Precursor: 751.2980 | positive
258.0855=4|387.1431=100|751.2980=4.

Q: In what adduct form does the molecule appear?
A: [2M+Na]+
Q: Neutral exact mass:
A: 364.1535
Q: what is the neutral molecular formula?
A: C20H20N4O3
Q: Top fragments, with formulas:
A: 387.1431 C20H20N4NaO3+; 258.0855 C11H13N3NaO3+
Q: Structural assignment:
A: CC(=O)Nc1cc(NC(C)=O)cc(C(=O)NCc2cc3ccccc3[nH]2)c1
Q: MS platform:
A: Bruker timsTOF Pro 2
Q: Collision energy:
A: 20/40/60 eV combined
Q: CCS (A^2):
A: 247.0
